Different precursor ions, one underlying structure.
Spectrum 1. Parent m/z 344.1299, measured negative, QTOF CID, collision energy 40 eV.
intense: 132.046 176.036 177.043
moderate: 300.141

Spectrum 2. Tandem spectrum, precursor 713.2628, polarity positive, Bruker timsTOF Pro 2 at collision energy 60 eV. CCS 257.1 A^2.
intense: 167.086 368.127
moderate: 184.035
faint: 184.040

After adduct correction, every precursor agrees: 345.1372 from 344.1299 as [M-H]-, 345.1368 from 713.2628 as [2M+Na]+.
{"formula": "C22H19NO3", "fragments": "from the [2M+Na]+ precursor, 368.127 C22H19NNaO3+; 184.035 C9H7NNaO2+; 167.086 C13H11+", "smiles": "O=C(OCc1ccc(-c2ccccc2)cc1)c1cc2c([nH]c1=O)CCC2"}
